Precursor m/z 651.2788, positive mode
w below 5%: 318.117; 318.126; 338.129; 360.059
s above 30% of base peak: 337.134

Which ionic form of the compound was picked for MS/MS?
[2M+Na]+
Based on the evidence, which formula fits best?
C15H20F2N2O3
Which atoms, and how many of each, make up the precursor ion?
C30H40F4N4NaO6+
Which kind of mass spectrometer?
Bruker timsTOF Pro 2
CE:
20 eV
Collision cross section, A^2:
245.3
